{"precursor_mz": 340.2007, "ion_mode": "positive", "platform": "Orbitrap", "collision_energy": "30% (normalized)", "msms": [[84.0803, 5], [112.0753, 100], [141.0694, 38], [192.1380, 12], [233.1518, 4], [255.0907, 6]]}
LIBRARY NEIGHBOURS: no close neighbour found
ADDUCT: [M+H]+
FORMULA: C20H25N3O2
SMILES: CN(C)C(=O)N1CCC(C(=O)NCc2cccc3ccccc23)CC1
